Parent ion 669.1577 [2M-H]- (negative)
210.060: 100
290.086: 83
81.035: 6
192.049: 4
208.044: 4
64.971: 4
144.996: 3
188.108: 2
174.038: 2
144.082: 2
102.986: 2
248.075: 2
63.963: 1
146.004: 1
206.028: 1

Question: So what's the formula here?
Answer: C16H17NO5S
Question: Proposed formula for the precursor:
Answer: C32H33N2O10S2-
Question: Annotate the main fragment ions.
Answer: 290.086 C15H16NO3S-, 210.060 C10H12NO2S-, 81.035 C5H5O-
Question: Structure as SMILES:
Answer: Cc1oc(C(=O)O)cc1S(=O)(=O)NC(c1ccccc1)C1CC1
Question: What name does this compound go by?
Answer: 4-{[cyclopropyl(phenyl)methyl]sulfamoyl}-5-methylfuran-2-carboxylic acid
Question: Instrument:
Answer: Bruker timsTOF Pro 2
Question: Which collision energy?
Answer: 60 eV
Question: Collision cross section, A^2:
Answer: 244.2
